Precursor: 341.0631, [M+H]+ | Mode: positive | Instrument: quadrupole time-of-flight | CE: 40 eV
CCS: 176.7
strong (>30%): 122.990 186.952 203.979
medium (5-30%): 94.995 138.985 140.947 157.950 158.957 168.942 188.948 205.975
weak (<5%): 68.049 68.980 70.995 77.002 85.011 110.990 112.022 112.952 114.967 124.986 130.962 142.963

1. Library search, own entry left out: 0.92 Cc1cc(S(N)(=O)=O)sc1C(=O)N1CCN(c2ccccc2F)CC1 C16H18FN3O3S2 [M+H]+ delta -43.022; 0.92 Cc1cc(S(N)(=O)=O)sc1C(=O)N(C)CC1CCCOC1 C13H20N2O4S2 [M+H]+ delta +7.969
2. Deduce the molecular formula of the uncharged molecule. C14H16N2O4S2
3. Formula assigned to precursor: C14H17N2O4S2+
4. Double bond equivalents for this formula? 8
5. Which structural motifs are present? amide; sulfonamide; benzene ring; thiophene
6. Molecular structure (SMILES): CCOc1ccccc1NC(=O)c1sc(S(N)(=O)=O)cc1C
